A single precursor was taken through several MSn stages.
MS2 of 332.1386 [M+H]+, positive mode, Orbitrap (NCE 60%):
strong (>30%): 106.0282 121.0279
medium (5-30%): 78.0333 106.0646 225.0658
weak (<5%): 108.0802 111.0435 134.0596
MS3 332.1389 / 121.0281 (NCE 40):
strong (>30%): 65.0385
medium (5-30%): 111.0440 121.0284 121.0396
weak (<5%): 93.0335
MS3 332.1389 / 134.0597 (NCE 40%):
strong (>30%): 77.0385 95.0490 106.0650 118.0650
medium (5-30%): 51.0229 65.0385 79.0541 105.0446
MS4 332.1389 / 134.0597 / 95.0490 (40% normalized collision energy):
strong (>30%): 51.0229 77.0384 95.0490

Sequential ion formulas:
C20H18N3O2+, minus C12H10N2O gives C8H8NO+, minus C2HN gives C6H7O+
FORMULA	C20H17N3O2
SMILES	CN(C(=O)c1ccc(NC(=O)c2ccncc2)cc1)c1ccccc1
